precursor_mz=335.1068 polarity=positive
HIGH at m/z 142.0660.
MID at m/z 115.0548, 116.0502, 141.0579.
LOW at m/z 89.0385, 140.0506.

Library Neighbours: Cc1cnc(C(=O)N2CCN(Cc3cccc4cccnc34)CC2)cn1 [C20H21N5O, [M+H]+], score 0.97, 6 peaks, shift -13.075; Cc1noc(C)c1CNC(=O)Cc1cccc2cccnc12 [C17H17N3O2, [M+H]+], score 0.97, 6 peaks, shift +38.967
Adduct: [M+H]+
Neutral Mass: 334.0987
Candidate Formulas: C16H18N2O4S (+2.4 ppm), C14H20FO6P (+4.1 ppm), C16H15FN2O5 (+9.1 ppm); 89 CHNOPSFCl formulas within 10 ppm
Formula: C16H18N2O4S
Fragments: 142.0660 C10H8N+
Groups: carboxylic acid, sulfonamide, benzene ring, pyridine, pyrrolidine
Smiles: CC1(C(=O)O)CCCN1S(=O)(=O)Cc1cccc2cccnc12
Name: 2-methyl-1-[(quinolin-8-yl)methanesulfonyl]pyrrolidine-2-carboxylic acid
Instrument: Bruker timsTOF Pro 2
Collision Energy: 60 eV
Ccs: 169.2
